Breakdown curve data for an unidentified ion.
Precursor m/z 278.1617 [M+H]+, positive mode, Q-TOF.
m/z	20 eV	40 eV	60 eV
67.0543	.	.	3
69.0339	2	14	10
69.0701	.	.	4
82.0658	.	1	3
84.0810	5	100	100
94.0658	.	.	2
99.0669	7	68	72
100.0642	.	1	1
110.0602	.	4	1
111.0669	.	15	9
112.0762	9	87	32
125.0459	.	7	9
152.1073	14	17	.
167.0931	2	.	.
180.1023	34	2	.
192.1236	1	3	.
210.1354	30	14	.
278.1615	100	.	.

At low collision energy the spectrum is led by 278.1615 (C13H20N5O2+); at high energy, 84.0810 (C5H10N+) takes over.
FORMULA	C13H19N5O2
SMILES	c1nc(NC(=O)C2CCCN(C(=O)C3CC3)C2)n(C)n1
NAME	1-cyclopropanecarbonyl-N-(1-methyl-1H-1,2,4-triazol-5-yl)piperidine-3-carboxamide
